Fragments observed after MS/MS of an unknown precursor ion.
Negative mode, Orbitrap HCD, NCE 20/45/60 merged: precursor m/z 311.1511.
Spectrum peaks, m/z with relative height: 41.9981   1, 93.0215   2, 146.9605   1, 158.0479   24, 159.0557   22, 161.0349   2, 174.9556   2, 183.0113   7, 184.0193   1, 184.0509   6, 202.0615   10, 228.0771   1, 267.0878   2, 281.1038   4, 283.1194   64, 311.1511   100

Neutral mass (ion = [M-H]-): 311.1511 + 1.0073 = 312.1584 Da.
There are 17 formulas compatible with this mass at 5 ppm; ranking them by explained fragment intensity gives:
C17H20N4O2 -0.8 ppm, 93%
C8H22FN8O2P -1.2 ppm, 91%
C12H21ClN8 +1.9 ppm, 80%
C14H21FN4O3 -4.5 ppm, 79%
Result: C17H20N4O2 explains the most MS/MS signal at -0.8 ppm, RDBE 10.
What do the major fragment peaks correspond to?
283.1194 C15H15N4O2-, loss of ethylene (C2H4)
281.1038 C15H13N4O2-, loss of C2H6
202.0615 C10H8N3O2-, loss of C7H11N
184.0509 C10H6N3O-, loss of C7H13NO
159.0557 C9H7N2O-, loss of C8H12N2O
158.0479 C9H6N2O-, loss of C8H13N2O
Cleaved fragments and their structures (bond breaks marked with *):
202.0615 *NC(=O)c1ccc2c(=O)[nH]c(C)nc2c1
159.0557 *c1ccc2c(=O)[nH]c(C)nc2c1
158.0479 *c1ccc2c(=O)[nH]c(C)nc2c1
Formula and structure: C17H20N4O2; Cc1nc2cc(C(=O)NC3CCNC34CCC4)ccc2c(=O)[nH]1
